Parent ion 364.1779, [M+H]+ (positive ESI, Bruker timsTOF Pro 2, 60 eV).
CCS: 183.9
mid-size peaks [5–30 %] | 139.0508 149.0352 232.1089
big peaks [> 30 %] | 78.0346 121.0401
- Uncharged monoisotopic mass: 363.1695
- Candidate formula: C20H21N5O2
- MS2 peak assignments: 232.1089 C12H14N3O2+; 121.0401 C6H5N2O+; 78.0346 C5H4N+
- Degree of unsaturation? 13
- What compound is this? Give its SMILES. Cc1nc2ccccc2n1CC1CCCN1C(=O)c1ccc(C(N)=O)cn1
